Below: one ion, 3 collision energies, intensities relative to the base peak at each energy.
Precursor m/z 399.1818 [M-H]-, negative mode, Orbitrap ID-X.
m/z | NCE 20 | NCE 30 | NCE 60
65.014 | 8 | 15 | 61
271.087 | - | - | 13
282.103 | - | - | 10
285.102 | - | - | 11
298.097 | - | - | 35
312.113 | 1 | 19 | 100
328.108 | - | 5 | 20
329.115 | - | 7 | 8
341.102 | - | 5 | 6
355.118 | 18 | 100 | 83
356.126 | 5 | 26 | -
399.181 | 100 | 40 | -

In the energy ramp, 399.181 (C24H23N4O2-) starts as the base peak and 312.113 (C20H14N3O-) ends as it.
fragments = 356.126 C21H16N4O2-; 355.118 C21H15N4O2-; 328.108 C20H14N3O2-; 312.113 C20H14N3O-; 285.102 C19H13N2O-; 282.103 C19H12N3-; 271.087 C18H11N2O-; 65.014 C3HN2-
formula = C24H24N4O2
smiles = n1[nH]c(C)c2c1OC(N)=C(C#N)C2(c1cc(CO)cc(-c2ccccc2)c1)C(C)C
name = SHIN1
